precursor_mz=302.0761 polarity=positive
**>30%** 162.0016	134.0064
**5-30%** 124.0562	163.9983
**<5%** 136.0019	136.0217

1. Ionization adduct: [M+H]+
2. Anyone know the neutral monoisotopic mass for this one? 301.0685
3. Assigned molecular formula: C15H12FN3OS
4. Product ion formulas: 162.0016 C8H4NOS+, 134.0064 C7H4NS+, 124.0562 C7H7FN+
5. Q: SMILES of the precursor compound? CC(NC(=O)c1ccc2ncsc2c1)c1ncccc1F
6. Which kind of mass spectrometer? Bruker timsTOF Pro 2
7. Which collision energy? 40 eV
8. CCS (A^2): 168.1
